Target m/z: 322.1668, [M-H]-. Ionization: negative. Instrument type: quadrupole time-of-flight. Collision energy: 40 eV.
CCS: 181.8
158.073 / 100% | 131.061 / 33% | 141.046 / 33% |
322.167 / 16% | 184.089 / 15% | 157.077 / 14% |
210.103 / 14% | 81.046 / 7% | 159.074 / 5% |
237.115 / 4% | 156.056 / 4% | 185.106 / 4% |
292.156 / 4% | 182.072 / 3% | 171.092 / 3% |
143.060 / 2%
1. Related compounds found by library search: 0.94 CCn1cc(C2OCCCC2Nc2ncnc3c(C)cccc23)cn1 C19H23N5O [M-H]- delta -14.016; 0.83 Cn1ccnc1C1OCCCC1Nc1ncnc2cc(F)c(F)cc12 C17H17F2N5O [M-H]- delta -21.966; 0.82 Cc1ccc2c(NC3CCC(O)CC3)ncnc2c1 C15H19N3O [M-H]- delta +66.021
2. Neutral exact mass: 323.1746
3. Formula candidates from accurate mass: C18H21N5O (-1.7 ppm), C13H21F4N5 (+2.4 ppm), C15H30FNOS2 (-3.7 ppm), C16H26N3O2P (-6.8 ppm); 19 CHNOPSFCl formulas within 10 ppm
4. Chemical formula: C18H21N5O
5. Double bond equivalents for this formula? 11
6. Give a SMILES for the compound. Cc1cccc2c(NC3CCCOC3c3cnn(C)c3)ncnc12
